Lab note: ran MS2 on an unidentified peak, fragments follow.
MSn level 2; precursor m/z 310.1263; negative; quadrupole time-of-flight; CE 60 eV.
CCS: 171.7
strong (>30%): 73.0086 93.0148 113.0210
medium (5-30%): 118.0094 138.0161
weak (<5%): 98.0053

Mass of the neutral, [M-H]- basis: 310.1263 + 1.0073 = 311.1336 Da
Accurate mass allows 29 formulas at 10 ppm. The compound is C16H19F2NO3 (+0.9 ppm, 7 rings plus double bonds).
Key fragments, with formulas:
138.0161 C7H2F2N-, loss of C9H16O3
118.0094 C7HFN-, loss of C9H17FO3
113.0210 C6H3F2-, loss of C10H15NO3
93.0148 C6H2F-, loss of C10H16FNO3
73.0086 C6H-, loss of C10H17F2NO3
Proposed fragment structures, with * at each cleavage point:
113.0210 *c1ccc(F)c(F)c1
Result: methyl 1-(3,4-difluorobenzamido)-4-methylcyclohexane-1-carboxylate | C16H19F2NO3 | C(=O)(NC1(C(=O)OC)CCC(C)CC1)c1ccc(F)c(F)c1
